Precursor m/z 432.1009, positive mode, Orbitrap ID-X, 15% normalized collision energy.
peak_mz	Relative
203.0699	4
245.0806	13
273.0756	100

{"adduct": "[M+H]+", "candidate_formulas": "C22H19ClFNO5 (+0.1 ppm), C17H16F3N3O7 (-1.0 ppm), C21H11F2N7O2 (-1.4 ppm), C23H23ClFNS2 (-1.9 ppm), C17H28Cl2FNO2S2 (+3.2 ppm); 132 CHNOPSFCl formulas within 5 ppm", "formula": "C22H19ClFNO5", "fragments": "273.0756 C15H13O5+, 245.0806 C14H13O4+, 203.0699 C12H11O3+", "smiles": "CC(=O)Oc1cc(C)cc2oc(=O)c(CC(=O)NCc3c(F)cccc3Cl)c(C)c12", "name": "3-{2-[(2-chloro-6-fluorobenzyl)amino]-2-oxoethyl}-4,7-dimethyl-2-oxo-2H-chromen-5-yl acetate"}
